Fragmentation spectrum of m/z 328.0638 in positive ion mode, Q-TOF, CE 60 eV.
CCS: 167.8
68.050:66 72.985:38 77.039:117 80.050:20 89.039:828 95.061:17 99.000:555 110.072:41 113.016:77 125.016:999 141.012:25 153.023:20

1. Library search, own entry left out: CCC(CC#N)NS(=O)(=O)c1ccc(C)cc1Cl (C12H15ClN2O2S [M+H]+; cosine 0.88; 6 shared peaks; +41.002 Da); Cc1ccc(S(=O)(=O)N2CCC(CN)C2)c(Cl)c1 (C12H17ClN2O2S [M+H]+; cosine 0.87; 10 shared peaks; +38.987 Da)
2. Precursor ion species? [M+H]+
3. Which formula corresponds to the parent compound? C12H14ClN5O2S
4. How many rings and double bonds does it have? 8
5. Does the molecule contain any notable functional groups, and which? sulfonamide, benzene ring, pyrrolidine, aryl chloride
6. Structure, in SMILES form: Cc1ccc(S(=O)(=O)N2CCC(c3nn[nH]n3)C2)c(Cl)c1
7. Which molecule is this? 5-[1-(2-chloro-4-methylbenzenesulfonyl)pyrrolidin-3-yl]-2H-1,2,3,4-tetrazole
